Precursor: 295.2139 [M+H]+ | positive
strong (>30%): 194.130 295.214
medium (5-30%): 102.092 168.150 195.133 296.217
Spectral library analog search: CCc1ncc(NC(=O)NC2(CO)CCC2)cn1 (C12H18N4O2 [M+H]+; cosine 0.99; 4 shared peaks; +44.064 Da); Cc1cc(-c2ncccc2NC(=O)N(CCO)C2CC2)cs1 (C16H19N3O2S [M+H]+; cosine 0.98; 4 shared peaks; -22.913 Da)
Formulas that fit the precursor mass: C14H31ClN2O2 (-2.7 ppm), C15H26N4O2 (+3.6 ppm), C10H27ClN8 (+6.5 ppm), C12H30N4O2S (-7.9 ppm), C10H24F2N8 (-8.8 ppm); 10 CHNOPSFCl formulas within 10 ppm
Based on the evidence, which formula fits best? C15H26N4O2
Please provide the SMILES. Cn1nc(CC(C)(C)C)cc1NC(=O)NCC1CCCO1
Instrument: Bruker timsTOF Pro 2
Collision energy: 20 eV
Collision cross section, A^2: 176.7
